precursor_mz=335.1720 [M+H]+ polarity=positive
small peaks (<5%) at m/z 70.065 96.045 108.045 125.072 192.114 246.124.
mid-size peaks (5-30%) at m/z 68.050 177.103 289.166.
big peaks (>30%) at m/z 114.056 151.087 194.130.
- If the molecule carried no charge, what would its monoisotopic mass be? 334.1641
- Possible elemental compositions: C16H22N4O4 (+1.9 ppm), C17H18N8 (-2.2 ppm), C14H24F2N4OS (+2.5 ppm), C19H21F3N2 (-2.9 ppm), C14H27FN4S2 (-4.2 ppm); 34 CHNOPSFCl formulas within 10 ppm
- Determine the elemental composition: C16H22N4O4
- Which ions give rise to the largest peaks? 194.130 C10H16N3O+; 151.087 C8H11N2O+; 114.056 C5H8NO2+
- Deduced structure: O(C)c1ccnc(N2CCN(C(=O)C3CCC(C(=O)O)N3)CC2)c1
- Instrument: Bruker timsTOF Pro 2
- Which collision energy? 40 eV
- Collision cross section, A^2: 172.5
